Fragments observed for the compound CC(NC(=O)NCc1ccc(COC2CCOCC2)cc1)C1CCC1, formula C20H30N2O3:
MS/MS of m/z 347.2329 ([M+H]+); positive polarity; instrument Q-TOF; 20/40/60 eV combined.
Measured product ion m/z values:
<pre>
245.166: 100 "C15H21N2O+"
163.087: 25 "C9H11N2O+"
146.061: 18 "C9H8NO+"
120.081: 62 "C8H10N+"
118.066: 4 "C8H8N+"
105.070: 16 "C8H9+"
103.055: 4 "C8H7+"
93.070: 25 "C7H9+"
91.054: 18 "C7H7+"
77.039: 11 "C6H5+"
</pre>
